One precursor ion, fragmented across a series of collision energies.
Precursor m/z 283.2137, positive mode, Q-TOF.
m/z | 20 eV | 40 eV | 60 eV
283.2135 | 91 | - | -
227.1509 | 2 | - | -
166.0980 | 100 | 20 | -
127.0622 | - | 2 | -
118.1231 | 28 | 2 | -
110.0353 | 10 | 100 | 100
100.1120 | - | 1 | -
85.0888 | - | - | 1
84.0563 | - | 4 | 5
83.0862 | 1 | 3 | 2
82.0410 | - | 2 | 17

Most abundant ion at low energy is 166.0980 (C8H12N3O+); at high energy it is 110.0353 (C4H4N3O+).
Precursor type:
[M+H]+
Exercise: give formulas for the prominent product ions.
166.0980 C8H12N3O+, 118.1231 C6H16NO+, 110.0353 C4H4N3O+, 82.0410 C3H4N3+
Formula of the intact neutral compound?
C14H26N4O2
Tentative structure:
C(=O)(Nc1cnn(CC(C)C)c1)NC(CO)C(C)(C)C
